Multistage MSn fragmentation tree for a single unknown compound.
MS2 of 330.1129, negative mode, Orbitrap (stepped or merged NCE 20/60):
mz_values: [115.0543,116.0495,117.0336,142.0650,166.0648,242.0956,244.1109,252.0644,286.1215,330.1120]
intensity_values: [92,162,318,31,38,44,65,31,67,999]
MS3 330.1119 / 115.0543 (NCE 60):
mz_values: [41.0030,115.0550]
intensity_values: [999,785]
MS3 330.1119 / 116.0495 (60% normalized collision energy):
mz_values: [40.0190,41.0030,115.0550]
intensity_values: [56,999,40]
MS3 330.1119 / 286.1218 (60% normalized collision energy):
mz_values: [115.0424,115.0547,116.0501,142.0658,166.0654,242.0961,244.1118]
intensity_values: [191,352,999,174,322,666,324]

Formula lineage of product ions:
C21H16NO3-, minus C12H9NO3 gives C9H7-
C21H16NO3-, minus CO2 gives C20H16NO-
Adduct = [M-H]-
Formula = C21H17NO3
Smiles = c1cccc(C2CC(=O)c3c([nH]c(=O)c(-c4ccccc4)c3O)C2)c1
